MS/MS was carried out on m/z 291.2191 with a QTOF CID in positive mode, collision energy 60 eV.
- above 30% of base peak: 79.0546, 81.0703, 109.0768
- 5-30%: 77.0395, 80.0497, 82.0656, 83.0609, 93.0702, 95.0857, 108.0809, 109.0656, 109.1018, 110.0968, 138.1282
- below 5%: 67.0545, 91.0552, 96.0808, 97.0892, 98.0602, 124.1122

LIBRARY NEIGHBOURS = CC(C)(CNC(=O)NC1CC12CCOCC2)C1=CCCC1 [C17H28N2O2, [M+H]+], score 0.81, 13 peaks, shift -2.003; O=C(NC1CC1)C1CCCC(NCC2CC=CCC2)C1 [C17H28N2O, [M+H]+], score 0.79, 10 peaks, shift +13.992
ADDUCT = [M+H]+
FORMULA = C16H26N4O
FRAGMENTS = 109.0768 C6H9N2+, 81.0703 C6H9+, 79.0546 C6H7+
RDBE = 6
GROUPS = urea, pyrrolidine, pyrazole
SMILES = CC1CN(C(=O)NCCc2cnn(C)c2)C2CCCCC12
NAME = 3-methyl-N-[2-(1-methyl-1H-pyrazol-4-yl)ethyl]-octahydro-1H-indole-1-carboxamide
